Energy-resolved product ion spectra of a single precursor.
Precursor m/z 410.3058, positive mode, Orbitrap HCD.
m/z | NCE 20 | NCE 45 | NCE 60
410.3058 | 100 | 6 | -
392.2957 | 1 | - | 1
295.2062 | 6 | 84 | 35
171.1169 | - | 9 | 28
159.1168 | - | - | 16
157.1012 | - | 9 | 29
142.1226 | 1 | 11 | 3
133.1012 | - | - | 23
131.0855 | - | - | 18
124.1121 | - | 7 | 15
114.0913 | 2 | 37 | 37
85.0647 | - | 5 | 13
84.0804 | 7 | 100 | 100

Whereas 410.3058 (C27H40NO2+) is the most intense fragment under gentle conditions, 84.0804 (C5H10N+) prevails under harsh ones.
Which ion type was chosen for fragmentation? [M+H]+. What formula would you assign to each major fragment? 295.2062 C21H27O+, 171.1169 C13H15+, 159.1168 C12H15+, 157.1012 C12H13+, 142.1226 C8H16NO+, 133.1012 C10H13+, 131.0855 C10H11+, 124.1121 C8H14N+. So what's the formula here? C27H39NO2. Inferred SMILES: Cc1c(C(C)C2NCC(C)CC2O)ccc2c1CC1C2CC=C2CC(O)CCC21C. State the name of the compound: Veratramine.
